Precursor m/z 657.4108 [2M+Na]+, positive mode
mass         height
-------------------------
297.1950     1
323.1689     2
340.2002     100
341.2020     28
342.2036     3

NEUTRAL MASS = 317.2103
FORMULA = C18H27N3O2
FRAGMENTS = 340.2002 C18H27N3NaO2+
INSTRUMENT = Bruker timsTOF Pro 2
COLLISION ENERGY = 60 eV
CCS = 269.3
